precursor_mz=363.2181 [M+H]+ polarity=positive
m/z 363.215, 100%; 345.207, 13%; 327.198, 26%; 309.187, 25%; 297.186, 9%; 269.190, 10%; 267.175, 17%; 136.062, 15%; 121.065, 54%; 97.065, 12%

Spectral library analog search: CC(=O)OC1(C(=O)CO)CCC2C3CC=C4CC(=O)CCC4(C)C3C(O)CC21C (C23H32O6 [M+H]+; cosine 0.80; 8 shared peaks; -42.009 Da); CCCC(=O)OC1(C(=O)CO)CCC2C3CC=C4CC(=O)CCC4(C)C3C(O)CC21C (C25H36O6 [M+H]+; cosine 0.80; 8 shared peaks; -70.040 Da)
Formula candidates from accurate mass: C19H35FOS2 (-1.4 ppm), C11H29ClF2N8O (-3.5 ppm), C21H30O5 (+4.1 ppm), C19H32F2O2S (+4.7 ppm); 20 CHNOPSFCl formulas within 5 ppm
Elemental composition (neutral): C21H30O5
Class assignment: Hydroxysteroids
Classification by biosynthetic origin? Terpenoids > Steroids
Top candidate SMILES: CC12CCC(=O)C=C1CCC1C2C(O)CC2(C)C1CCC2(O)C(=O)CO
Compound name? hydrocortisone
The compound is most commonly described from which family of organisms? Hominidae
Which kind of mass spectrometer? Orbitrap ID-X
Collision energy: NCE 20
